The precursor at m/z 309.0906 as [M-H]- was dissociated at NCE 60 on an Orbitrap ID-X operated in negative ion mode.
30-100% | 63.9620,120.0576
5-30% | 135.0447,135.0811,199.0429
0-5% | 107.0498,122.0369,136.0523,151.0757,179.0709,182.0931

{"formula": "C14H18N2O4S", "smiles": "COc1c(C)cc(C)cc1S(=O)(=O)Nc1c(C)noc1C"}
